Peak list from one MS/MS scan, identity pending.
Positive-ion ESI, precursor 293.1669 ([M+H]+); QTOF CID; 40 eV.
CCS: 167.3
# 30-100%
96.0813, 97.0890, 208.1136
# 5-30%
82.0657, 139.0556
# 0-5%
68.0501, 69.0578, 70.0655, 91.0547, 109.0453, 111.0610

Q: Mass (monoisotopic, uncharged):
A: 292.1587
Q: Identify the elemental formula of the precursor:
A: C16H22FN2O2+
Q: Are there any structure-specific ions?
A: 70.0655 = pyrrolinium (proline/pyrrolidine immonium)
Q: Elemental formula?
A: C16H21FN2O2
Q: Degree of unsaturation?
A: 7
Q: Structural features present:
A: amide; tertiary amine; benzene ring; pyrrolidine; aryl fluoride
Q: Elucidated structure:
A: O=C(NC1CC1)C1CCCN1CCOc1ccccc1F
